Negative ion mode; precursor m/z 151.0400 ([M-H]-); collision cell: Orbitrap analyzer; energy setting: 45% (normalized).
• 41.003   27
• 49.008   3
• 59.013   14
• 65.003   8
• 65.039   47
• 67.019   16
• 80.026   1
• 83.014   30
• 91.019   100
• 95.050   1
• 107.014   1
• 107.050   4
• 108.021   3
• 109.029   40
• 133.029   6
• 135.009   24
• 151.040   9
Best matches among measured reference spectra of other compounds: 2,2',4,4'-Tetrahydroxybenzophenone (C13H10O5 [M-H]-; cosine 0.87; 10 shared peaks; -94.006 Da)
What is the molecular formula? C8H8O3
Main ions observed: 135.009 C7H3O3-; 109.029 C6H5O2-; 91.019 C6H3O-; 65.039 C5H5-; 41.003 C2HO-
What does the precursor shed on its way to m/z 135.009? CH4
